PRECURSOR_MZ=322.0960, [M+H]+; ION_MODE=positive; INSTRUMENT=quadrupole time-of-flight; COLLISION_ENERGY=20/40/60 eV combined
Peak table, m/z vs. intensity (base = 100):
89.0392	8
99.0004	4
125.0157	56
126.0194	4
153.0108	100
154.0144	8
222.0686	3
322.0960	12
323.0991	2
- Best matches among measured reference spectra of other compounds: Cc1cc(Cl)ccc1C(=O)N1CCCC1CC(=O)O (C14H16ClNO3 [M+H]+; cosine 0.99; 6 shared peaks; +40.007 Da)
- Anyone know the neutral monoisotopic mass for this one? 321.0880
- Formula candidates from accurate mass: C9H20FNO8S (-2.0 ppm), C15H16ClN3O3 (+2.2 ppm), C8H18F2N3O6P (-4.4 ppm), C9H14F2N7O2P (-8.5 ppm); 68 CHNOPSFCl formulas within 10 ppm
- Give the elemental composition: C15H16ClN3O3
- Rings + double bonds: 9
- Identify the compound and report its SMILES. C1(NC(=O)c2cccc(Cl)c2C)COCC1Oc1cn[nH]c1
